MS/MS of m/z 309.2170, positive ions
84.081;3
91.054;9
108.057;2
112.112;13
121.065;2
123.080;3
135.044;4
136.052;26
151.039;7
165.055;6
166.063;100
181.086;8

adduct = [M+H]+
candidate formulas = C17H28N2O3 (-0.9 ppm), C12H29ClN6O (+1.9 ppm), C10H25FN8O2 (+4.1 ppm), C14H29FN2O4 (-4.6 ppm), C17H31ClF2 (+4.8 ppm); 8 CHNOPSFCl formulas within 5 ppm
formula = C17H28N2O3
fragments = 181.086 C10H13O3+; 166.063 C9H10O3+; 136.052 C8H8O2+; 112.112 C7H14N+; 91.054 C7H7+
diagnostic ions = 91.054 = benzyl/tropylium
name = 1-(1-ethylpyrrolidin-2-yl)-N-(2,3,4-trimethoxybenzyl)methanamine
smiles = CCN1CCCC1CNCc1ccc(OC)c(OC)c1OC
instrument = Orbitrap ID-X
collision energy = NCE 60%
